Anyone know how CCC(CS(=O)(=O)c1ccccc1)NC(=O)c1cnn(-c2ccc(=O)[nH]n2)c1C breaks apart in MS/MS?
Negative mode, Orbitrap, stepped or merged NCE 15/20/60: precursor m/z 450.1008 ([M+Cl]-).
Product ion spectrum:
41.9981	5	CNO-
63.9619	11	O2S-
93.0340	2
110.0353	2
141.0010	32
144.0560	2
147.0558	3	C8H7N2O-
155.0166	4
159.0919	4
175.0620	4	C8H7N4O-
178.0979	5	C9H12N3O-
216.1135	3
218.0677	19	C9H8N5O2-
242.1043	3	C12H12N5O-
244.0829	5	C11H10N5O2-
258.0990	4	C12H12N5O2-
272.1146	29	C13H14N5O2-
414.1242	100	C19H20N5O4S-
